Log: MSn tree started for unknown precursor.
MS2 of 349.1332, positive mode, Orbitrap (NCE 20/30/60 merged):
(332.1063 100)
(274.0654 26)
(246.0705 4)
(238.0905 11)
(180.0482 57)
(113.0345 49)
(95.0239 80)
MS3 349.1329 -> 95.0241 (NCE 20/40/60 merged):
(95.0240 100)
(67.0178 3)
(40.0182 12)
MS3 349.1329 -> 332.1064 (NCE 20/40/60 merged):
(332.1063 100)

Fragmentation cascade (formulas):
C16H21N4O3S+ -(C12H18N2O2S)-> C4H3N2O+
C16H21N4O3S+ -(H3N)-> C16H18N3O3S+
Adduct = [M+H]+
Formula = C16H20N4O3S
Smiles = CC1(C)Cc2c(sc(NC(=O)c3ccn[nH]3)c2C(N)=O)C(C)(C)O1
